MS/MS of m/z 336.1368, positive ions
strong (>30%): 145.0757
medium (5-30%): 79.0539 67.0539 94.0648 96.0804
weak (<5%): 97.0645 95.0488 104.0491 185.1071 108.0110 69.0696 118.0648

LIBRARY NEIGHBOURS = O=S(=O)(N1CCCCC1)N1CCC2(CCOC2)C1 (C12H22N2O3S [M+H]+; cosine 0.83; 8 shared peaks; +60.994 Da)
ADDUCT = [M+H]+
NEUTRAL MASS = 335.1304
FORMULA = C16H21N3O3S
FRAGMENTS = 145.0757 C9H9N2+; 104.0491 C7H6N+; 97.0645 C6H9O+; 96.0804 C6H10N+; 95.0488 C6H7O+; 94.0648 C6H8N+; 79.0539 C6H7+; 67.0539 C5H7+
SMILES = CS(=O)(=O)NC1CC(Cn2ccnc2-c2ccccc2)CC1O
INSTRUMENT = Orbitrap ID-X
COLLISION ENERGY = NCE 60
